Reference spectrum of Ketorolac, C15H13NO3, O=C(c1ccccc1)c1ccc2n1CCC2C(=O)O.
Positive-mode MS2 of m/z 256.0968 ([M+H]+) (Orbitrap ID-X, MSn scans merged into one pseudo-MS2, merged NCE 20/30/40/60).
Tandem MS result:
# m/z, intensità %, assegnazione
50.0151, 3, C4H2+
51.0229, 70, C4H3+
53.0385, 7, C4H5+
77.0384, 38, C6H5+
95.0490, 89, 
105.0333, 100, C7H5O+
106.0649, 4, C7H8N+
178.0498, 8, C9H8NO3+
256.0964, 19, C15H14NO3+
